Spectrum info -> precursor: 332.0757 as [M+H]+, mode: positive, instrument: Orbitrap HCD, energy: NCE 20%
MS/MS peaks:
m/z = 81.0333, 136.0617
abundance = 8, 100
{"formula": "C10H14N5O6P", "class": "Nucleosides, nucleotides, and analogues > Purine nucleotides > Purine deoxyribonucleotides", "smiles": "Nc1ncnc2c1ncn2C1CC(O)C(COP(=O)(O)O)O1"}
